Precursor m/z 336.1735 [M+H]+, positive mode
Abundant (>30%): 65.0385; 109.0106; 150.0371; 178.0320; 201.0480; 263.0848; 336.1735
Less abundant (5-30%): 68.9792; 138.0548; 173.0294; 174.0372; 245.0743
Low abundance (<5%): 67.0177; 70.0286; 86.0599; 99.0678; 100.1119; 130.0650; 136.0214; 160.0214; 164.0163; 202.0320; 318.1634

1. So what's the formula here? C17H25N3O2S
2. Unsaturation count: 7
3. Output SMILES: CCN(CC)CCNC(=O)CC1CSc2ccccc2NC1=O
4. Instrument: Orbitrap ID-X, MSn scans merged into one pseudo-MS2
5. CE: NCE 20/30/40/45/60 merged
